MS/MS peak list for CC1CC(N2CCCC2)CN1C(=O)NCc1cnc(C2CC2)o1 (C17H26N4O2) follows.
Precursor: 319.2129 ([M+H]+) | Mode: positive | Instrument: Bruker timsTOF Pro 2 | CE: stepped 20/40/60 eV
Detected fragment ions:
<mz>94.066 96.081 97.040 113.108 122.061 139.087 155.155 181.134 196.145 210.161 277.167 319.214</mz>
<intensity>18 4 5 3 74 100 3 9 4 3 5 78</intensity>
<ann>"C6H8N+" "C6H10N+" "C4H5N2O+" "C6H13N2+" "C7H8NO+" "C7H11N2O+" "C9H19N2+" "C10H17N2O+" "C10H18N3O+" "C11H20N3O+" "C14H21N4O2+" "C17H27N4O2+"</ann>
